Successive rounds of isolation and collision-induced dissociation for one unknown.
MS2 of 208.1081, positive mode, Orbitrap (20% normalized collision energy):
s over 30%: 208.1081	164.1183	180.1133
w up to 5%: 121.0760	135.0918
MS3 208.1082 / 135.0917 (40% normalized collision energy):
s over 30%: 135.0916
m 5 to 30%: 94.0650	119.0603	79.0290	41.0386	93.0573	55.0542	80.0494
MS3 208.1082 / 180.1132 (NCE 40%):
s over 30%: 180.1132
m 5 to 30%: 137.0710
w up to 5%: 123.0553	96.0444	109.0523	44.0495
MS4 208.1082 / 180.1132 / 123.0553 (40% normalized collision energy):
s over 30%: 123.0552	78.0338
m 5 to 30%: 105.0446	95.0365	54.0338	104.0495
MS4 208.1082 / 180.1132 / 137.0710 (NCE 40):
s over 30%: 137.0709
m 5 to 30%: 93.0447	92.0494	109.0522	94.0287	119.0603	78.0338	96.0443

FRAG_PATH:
C10H14N3O2+, minus C2H3NO2 gives C8H11N2+
C10H14N3O2+, minus CO gives C9H14N3O+, minus C3H7N gives C6H7N2O+
C10H14N3O2+, minus CO gives C9H14N3O+, minus C2H5N gives C7H9N2O+
Q: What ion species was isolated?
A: [M+H]+
Q: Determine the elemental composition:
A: C10H13N3O2
Q: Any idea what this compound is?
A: 4-(piperazin-1-yl)pyridine-2-carboxylic acid
Q: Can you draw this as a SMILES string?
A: O=C(O)c1cc(N2CCNCC2)ccn1
